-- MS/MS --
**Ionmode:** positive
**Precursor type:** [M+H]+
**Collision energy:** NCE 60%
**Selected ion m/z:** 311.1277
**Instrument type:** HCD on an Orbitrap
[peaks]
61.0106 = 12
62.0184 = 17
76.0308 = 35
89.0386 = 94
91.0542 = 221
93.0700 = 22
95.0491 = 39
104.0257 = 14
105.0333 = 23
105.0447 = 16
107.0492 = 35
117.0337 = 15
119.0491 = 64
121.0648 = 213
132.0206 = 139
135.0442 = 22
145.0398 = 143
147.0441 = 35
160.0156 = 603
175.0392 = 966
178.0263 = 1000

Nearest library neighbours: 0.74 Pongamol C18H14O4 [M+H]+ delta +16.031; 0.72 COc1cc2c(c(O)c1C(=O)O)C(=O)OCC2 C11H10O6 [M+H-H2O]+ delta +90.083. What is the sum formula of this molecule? C19H18O4. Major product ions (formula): 175.0392 C10H7O3+; 160.0156 C9H4O3+; 91.0542 C7H7+. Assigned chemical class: Benzenoids > Benzene and substituted derivatives > Butyrophenones. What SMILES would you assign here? COc1c(C(=O)CC(OC)c2ccccc2)ccc2occc12. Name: Ovalitenin B. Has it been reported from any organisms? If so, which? Pongamia pinnata.
